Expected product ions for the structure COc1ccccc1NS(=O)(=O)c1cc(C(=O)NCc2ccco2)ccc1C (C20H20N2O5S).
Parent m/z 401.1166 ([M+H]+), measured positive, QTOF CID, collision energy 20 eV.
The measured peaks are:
81.0336 0.19 <C5H5O+>; 108.0451 0.04 <C6H6NO+>; 123.0684 1.00 <C7H9NO+>; 240.1021 0.12; 304.0644 0.70 <C15H14NO4S+>; 306.0628 0.06; 337.1554 0.06; 401.1171 0.02 <C20H21N2O5S+>
